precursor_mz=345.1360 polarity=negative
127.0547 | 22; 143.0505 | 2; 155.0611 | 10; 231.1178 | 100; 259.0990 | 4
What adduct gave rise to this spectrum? [M-H]-. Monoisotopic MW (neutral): 346.1430. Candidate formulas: C20H18N4O2 (+0.9 ppm), C19H22O6 (+4.7 ppm), C14H23ClN4O4 (+7.2 ppm); 72 CHNOPSFCl formulas within 10 ppm. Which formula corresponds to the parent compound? C20H18N4O2. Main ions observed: 155.0611 C10H7N2-. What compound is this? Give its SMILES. NC(=O)C(C)(NC(=O)c1cnnc(-c2ccccc2)c1)c1ccccc1. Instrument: Bruker timsTOF Pro 2. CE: 40 eV. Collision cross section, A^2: 200.5.
